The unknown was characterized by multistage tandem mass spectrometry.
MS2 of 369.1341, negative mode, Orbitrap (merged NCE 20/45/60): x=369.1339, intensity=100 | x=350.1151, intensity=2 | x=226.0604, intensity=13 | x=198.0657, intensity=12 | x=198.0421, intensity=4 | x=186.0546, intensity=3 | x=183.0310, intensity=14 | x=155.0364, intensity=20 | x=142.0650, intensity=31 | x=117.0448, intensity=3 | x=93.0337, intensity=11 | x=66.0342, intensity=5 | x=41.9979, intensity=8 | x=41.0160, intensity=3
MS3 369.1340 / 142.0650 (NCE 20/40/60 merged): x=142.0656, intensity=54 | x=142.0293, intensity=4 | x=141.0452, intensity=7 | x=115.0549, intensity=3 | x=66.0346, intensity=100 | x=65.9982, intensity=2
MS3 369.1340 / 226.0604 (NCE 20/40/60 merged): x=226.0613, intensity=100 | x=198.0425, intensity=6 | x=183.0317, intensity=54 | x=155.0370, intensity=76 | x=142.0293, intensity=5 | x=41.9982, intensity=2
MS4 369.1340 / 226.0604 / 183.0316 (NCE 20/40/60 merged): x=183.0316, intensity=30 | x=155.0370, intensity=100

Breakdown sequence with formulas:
C22H17N4O2-, minus C10H9N gives C12H8N3O2-, minus CH3N2 gives C11H5NO2-
adduct	[M-H]-
formula	C22H18N4O2
smiles	c1cc(-n2cccc2)ccc1C(=O)Nc1ccccc1-c1ccc(=O)n(C)n1
